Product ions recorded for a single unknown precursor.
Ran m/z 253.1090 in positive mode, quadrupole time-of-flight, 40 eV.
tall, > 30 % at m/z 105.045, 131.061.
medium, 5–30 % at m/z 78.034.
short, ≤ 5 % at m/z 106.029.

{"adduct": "[M+H]+", "formula": "C14H12N4O", "smiles": "c1cc(C(=O)NCc2cn3ccccc3n2)ccn1"}
